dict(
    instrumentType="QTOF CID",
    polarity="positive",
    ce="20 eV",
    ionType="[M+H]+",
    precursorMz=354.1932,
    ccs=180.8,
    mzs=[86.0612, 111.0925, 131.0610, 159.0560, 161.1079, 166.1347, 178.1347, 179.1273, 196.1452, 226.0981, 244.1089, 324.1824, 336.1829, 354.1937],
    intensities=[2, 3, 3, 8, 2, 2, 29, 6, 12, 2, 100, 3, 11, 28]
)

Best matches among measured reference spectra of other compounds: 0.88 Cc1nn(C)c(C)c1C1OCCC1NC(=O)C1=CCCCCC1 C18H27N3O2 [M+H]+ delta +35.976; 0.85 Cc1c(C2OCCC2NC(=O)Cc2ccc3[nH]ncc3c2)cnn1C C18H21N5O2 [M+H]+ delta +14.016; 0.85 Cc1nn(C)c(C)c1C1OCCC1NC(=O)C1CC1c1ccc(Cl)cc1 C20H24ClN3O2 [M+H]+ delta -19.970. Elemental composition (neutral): C19H23N5O2. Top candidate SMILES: Cc1nn(C)c(C)c1C1OCCC1NC(=O)Cc1n[nH]c2ccccc12. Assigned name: 2-(1H-indazol-3-yl)-N-[(2R,3S)-2-(1,3,5-trimethyl-1H-pyrazol-4-yl)oxolan-3-yl]acetamide.
